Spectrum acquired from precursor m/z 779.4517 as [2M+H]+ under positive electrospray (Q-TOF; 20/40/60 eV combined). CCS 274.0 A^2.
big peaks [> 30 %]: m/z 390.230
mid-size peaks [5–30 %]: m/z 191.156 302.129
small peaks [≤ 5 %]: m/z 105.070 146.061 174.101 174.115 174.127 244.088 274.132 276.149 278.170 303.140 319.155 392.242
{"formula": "C23H27N5O", "smiles": "n1c(NC(=O)NCc2cccc(CN3CCCC3)c2)c(-c2ccccc2)cn1C"}
